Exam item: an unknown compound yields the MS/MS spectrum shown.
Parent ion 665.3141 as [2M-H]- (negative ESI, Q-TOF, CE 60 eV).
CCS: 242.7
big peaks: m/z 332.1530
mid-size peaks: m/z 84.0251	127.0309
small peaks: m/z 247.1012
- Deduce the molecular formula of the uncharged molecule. C16H20FN5O2
- What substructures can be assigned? amide, lactam, pyrazole, aryl fluoride
- Translate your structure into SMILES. C(NC(=O)c1cc(F)c[nH]1)C1CCC(=O)N(C)C1c1cnn(C)c1
